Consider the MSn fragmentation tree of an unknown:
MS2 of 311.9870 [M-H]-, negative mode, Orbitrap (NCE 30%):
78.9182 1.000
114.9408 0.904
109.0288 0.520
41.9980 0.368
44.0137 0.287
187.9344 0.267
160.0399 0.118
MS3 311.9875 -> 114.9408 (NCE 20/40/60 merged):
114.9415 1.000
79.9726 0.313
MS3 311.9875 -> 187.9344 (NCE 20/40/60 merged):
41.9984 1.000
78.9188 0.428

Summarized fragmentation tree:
C12H11BrNO4- -(C7H8O2)-> C5H3BrNO2-
Which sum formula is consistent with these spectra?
C12H12BrNO4
Compound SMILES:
O=C(NCCC(O)c1ccco1)c1ccc(Br)o1
